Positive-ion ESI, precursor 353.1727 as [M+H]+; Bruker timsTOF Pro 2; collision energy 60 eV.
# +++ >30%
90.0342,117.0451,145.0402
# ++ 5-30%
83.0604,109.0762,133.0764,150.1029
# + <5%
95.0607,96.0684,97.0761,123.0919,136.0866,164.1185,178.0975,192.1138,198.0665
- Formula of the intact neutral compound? C18H20N6O2
- Annotated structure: CN1C(=O)CCC(NC(=O)c2cccc3cn[nH]c23)C1c1nccn1C
